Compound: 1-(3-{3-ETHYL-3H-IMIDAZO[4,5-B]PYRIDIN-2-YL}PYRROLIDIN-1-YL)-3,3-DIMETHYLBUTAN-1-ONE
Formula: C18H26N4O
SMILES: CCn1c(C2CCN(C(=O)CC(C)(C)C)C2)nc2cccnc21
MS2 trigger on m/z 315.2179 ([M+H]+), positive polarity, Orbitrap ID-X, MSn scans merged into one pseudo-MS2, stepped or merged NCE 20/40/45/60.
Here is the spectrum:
# | m/z | Intensity | annotation
1 | 57.0699 | 17 | C4H9+
2 | 70.0651 | 23 | C4H8N+
3 | 71.0854 | 4 | C5H11+
4 | 78.0337 | 2 | C5H4N+
5 | 93.0447 | 4 | 
6 | 105.0447 | 2 | 
7 | 120.0556 | 15 | C6H6N3+
8 | 131.0603 | 2 | C8H7N2+
9 | 132.0556 | 8 | C7H6N3+
10 | 146.0713 | 3 | C8H8N3+
11 | 148.0869 | 15 | C8H10N3+
12 | 156.0555 | 2 | C9H6N3+
13 | 157.0634 | 4 | C9H7N3+
14 | 158.0712 | 21 | C9H8N3+
15 | 160.0869 | 48 | C9H10N3+
16 | 186.1026 | 25 | C11H12N3+
17 | 188.1183 | 59 | C11H14N3+
18 | 217.1449 | 100 | C12H17N4+
19 | 315.2180 | 69 | C18H27N4O+
